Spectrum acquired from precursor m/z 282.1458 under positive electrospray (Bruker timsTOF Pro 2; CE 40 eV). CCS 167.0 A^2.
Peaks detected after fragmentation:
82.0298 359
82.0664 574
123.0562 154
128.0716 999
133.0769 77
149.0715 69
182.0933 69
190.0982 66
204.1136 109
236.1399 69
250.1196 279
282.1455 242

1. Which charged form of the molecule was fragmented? [M+H]+
2. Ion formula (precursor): C13H20N3O4+
3. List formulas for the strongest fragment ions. 250.1196 C12H16N3O3+; 128.0716 C6H10NO2+; 123.0562 C6H7N2O+; 82.0664 C5H8N+; 82.0298 C4H4NO+
4. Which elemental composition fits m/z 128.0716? C6H10NO2+
5. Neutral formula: C13H19N3O4
6. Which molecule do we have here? 1-[6-methoxy-2-(methoxymethyl)pyrimidin-4-yl]piperidine-4-carboxylic acid
7. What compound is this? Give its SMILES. COCc1nc(OC)cc(N2CCC(C(=O)O)CC2)n1
